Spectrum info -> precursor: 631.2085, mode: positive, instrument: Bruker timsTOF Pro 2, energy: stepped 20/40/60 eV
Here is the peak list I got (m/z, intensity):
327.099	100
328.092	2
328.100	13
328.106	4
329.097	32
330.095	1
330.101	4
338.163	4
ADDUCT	[2M+Na]+
NEUTRAL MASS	304.1091
FORMULA	C15H17ClN4O
RDBE	9
